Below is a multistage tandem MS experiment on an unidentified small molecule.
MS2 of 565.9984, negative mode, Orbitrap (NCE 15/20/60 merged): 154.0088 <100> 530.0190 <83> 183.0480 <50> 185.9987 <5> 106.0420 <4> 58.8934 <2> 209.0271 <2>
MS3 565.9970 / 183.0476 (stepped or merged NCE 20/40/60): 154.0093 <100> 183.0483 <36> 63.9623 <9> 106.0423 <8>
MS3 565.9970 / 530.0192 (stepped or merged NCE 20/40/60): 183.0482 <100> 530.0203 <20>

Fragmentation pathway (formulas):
C23H18Cl3F3NO4S-, minus ClH gives C23H17Cl2F3NO4S-
ADDUCT	[M+Cl]-
FORMULA	C23H18Cl2F3NO4S
SMILES	CCS(=O)(=O)c1ccc(CC(=O)Nc2cc(Cl)c(-c3ccccc3OC(F)(F)F)c(Cl)c2)cc1
